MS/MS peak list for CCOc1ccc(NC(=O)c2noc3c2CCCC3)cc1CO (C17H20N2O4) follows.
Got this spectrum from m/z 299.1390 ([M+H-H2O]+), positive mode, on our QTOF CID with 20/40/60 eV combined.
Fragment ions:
strong (>30%): 150.056 269.129 299.140
medium (5-30%): 77.039 79.054 104.050 106.065 122.060 132.045 171.094 176.071 198.082 199.088 199.124 213.104 227.119 241.098 255.114 256.121 271.146
CCS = 178.6
